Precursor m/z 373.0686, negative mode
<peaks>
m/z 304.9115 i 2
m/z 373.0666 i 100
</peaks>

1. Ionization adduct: [M-H]-
2. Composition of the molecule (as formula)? C15H14ClF3N4O2
3. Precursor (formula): C15H13ClF3N4O2-
4. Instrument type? Orbitrap ID-X
5. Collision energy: 20% (normalized)
